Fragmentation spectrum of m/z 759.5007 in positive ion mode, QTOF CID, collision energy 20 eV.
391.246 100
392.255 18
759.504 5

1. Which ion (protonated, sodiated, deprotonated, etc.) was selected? [2M+Na]+
2. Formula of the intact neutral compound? C22H32N4O
